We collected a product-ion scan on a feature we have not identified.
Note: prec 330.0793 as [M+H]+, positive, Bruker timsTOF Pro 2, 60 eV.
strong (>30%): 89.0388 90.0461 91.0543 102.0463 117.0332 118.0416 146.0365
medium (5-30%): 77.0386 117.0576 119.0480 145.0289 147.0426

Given [M+H]+, one obtains M = 330.0793 - 1.0073 = 329.0720 Da.
Mass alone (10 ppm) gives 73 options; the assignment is C17H15NO4S, error -0.5 ppm, RDBE 11.
Reading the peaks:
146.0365 C9H6O2+, loss of C8H10NO2S
118.0416 C8H6O+, loss of C9H10NO3S
117.0332 C8H5O+, loss of C9H11NO3S
91.0543 C7H7+, loss of C10H9NO4S; benzyl/tropylium
89.0388 C7H5+, loss of C10H11NO4S
Confirmed: CC(NS(=O)(=O)c1ccc2oc(=O)ccc2c1)c1ccccc1 (C17H15NO4S).
